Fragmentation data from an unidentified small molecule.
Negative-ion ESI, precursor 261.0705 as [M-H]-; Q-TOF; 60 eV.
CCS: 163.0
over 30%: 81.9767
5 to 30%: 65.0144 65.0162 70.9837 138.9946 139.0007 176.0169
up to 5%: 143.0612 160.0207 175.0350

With [M-H]- as the ion type, we get M = 261.0705 + 1.0073 = 262.0778.
Of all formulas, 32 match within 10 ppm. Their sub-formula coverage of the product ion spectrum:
C5H16ClFN6OS -0.4 ppm, 92%
C13H14N2O2S +0.7 ppm, 92%
C8H15ClN6S +3.9 ppm, 93%
The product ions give C13H14N2O2S and C8H15ClN6S the same support; formula: C13H14N2O2S (+0.7 ppm, RDBE 8).
Here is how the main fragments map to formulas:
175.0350 C9H7N2S-, loss of C4H6O2
81.9767 C3NS-, loss of C10H13NO2
Proposed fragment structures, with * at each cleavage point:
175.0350 *Nc1cc(-c2ccccc2)ns1
81.9767 *c1cc(*)sn1
With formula C13H14N2O2S, the structure that explains the spectrum is CCOCC(=O)Nc1cc(-c2ccccc2)ns1.
